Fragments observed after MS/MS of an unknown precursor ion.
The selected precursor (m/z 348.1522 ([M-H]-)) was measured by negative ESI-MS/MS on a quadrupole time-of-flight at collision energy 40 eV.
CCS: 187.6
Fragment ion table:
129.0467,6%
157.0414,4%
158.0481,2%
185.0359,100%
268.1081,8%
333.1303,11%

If [M-H]- is correct, the neutral compound is 348.1522 + 1.0073 = 349.1595 Da.
We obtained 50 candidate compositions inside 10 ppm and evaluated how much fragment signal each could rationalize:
C18H21F2N3O2 -2.0 ppm, 100%
C16H29ClNO3P +6.1 ppm, 98%
C16H23N5O2S +6.4 ppm, 100%
Fragments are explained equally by C18H21F2N3O2 and C16H23N5O2S; identified formula C18H21F2N3O2 (-2.0 ppm, RDBE 9).
Candidate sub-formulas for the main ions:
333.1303 C17H17F2N3O2-, loss of a methyl radical (CH3)
268.1081 C15H14N3O2-, loss of C3H6F2
185.0359 C10H5N2O2-, loss of C8H15F2N
Substructure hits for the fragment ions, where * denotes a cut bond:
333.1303 *Oc1ccc(NC(=O)C2CCN(CC(F)F)CC2)c2cccnc12
268.1081 *Oc1ccc(NC(=O)C2CCN(*)CC2)c2cccnc12
185.0359 *Oc1ccc(NC(*)=O)c2cccnc12
The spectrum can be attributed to 1-(2,2-difluoroethyl)-N-(8-methoxyquinolin-5-yl)piperidine-4-carboxamide, C18H21F2N3O2, COc1ccc(NC(=O)C2CCN(CC(F)F)CC2)c2cccnc12.
